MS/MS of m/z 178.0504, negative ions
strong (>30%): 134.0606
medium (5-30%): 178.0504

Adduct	[M-H]-
Candidate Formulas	C4H10ClN5O (+1.6 ppm), C7H11F2NS (-2.0 ppm), C9H9NO3 (-3.2 ppm)
Formula	C9H9NO3
Fragments	134.0606 C8H8NO-
Smiles	c1ccc(C(=O)NC)cc1C(=O)O
Name	3-(methylcarbamoyl)benzoic Acid
Instrument	Orbitrap ID-X
Collision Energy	20% (normalized)
